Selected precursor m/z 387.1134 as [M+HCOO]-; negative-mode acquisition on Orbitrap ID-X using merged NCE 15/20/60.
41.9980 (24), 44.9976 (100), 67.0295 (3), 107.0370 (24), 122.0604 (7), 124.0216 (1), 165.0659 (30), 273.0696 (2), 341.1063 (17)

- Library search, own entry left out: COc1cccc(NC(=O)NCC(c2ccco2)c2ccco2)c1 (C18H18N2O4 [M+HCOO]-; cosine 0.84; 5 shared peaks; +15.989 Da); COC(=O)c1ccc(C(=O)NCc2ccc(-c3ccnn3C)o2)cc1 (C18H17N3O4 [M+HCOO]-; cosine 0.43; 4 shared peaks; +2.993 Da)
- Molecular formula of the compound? C17H18N4O2S
- Are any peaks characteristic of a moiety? 41.9980 = cyanate
- Deduced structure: COc1ccccc1NC(=O)NCC(c1cccs1)n1cccn1
